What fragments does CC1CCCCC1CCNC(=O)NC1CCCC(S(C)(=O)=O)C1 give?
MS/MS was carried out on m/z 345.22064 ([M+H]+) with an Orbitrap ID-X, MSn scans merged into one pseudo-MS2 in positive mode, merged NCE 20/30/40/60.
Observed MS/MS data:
- 55.05419 (17)
- 56.04940 (21)
- 69.06975 (21)
- 81.06974 (53)
- 142.15890 (23)
- 178.08961 (100)
- 265.22733 (62)
- 345.22017 (31)
